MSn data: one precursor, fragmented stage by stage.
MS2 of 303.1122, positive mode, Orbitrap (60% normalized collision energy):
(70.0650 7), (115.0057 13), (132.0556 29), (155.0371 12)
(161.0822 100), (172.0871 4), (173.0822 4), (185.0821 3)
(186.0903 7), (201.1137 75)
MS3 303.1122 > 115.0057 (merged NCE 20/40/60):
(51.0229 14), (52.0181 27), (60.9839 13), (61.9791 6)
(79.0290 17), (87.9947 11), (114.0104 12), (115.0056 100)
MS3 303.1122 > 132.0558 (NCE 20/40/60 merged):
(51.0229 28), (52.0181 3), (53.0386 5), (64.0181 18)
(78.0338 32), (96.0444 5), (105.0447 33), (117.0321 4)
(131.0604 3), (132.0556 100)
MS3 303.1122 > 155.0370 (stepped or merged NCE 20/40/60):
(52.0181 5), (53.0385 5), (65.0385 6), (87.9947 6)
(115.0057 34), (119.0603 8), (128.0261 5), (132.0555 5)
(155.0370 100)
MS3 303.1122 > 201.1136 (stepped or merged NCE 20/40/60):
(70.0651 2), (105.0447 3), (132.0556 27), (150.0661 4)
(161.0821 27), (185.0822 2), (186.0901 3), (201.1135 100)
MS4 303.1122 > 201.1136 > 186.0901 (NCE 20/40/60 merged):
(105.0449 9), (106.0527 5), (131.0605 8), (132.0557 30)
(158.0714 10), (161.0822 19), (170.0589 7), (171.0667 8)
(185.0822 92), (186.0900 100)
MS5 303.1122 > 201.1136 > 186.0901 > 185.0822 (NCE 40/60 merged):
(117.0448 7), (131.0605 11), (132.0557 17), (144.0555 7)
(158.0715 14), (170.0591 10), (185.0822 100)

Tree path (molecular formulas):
C14H16ClN6+ -(C10H12N4)-> C4H4ClN2+
C14H16ClN6+ -(C7H10ClN3)-> C7H6N3+
C14H16ClN6+ -(C7H8N4)-> C7H8ClN2+
C14H16ClN6+ -(C3H3ClN2)-> C11H13N4+ -(CH3)-> C10H10N4+ -(H)-> C10H9N4+
adduct: [M+H]+
formula: C14H15ClN6
smiles: n1(CC2CN(c3ncnc4c3ccn4C)C2)cc(Cl)cn1
name: 4-chloro-1-[(1-{7-methyl-7H-pyrrolo[2,3-d]pyrimidin-4-yl}azetidin-3-yl)methyl]-1H-pyrazole
